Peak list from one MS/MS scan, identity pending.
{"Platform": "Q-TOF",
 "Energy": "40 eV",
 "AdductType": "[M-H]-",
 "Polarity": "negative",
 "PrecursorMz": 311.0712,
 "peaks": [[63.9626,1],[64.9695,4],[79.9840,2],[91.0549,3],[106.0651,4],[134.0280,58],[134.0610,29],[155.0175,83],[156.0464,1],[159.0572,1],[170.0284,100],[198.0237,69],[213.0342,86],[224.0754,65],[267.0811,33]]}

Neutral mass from [M-H]-: 311.0712 + 1.0073 = 312.0785 Da.
Candidates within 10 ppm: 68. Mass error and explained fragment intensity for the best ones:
C11H10F2N6O3 +0.7 ppm, 87%
C13H16N2O5S +1.6 ppm, 97%
C11H18F2N2O2S2 +2.2 ppm, 84%
Assigning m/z 63.9626 as O2S- works for C13H16N2O5S; the same peak has no subformula in C11H10F2N6O3.
Fragment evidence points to C13H16N2O5S; deviation +1.6 ppm, 7 rings plus double bonds.
Annotated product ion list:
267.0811 C12H15N2O3S-, loss of carbon dioxide (CO2)
224.0754 C11H14NO2S-, loss of C2HNO3
213.0342 C8H9N2O3S-, loss of C5H6O2
198.0237 C8H8NO3S-, loss of C5H7NO2
170.0284 C7H8NO2S-, loss of C6H7NO3
155.0175 C7H7O2S-, loss of C6H8N2O3
134.0280 C4H8NO2S-, loss of C9H7NO3
Which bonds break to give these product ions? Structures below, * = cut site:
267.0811 *C1CCN(S(=O)(=O)c2ccc(C)c(C(N)=O)c2)C1
224.0754 *c1cc(S(=O)(=O)N2CCC(*)C2)ccc1C
213.0342 *N(*)S(=O)(=O)c1ccc(C)c(C(N)=O)c1
198.0237 *S(=O)(=O)c1ccc(C)c(C(N)=O)c1
The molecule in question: 1-(3-carbamoyl-4-methylbenzenesulfonyl)pyrrolidine-3-carboxylic acid (C13H16N2O5S), SMILES Cc1ccc(S(=O)(=O)N2CCC(C(=O)O)C2)cc1C(N)=O.
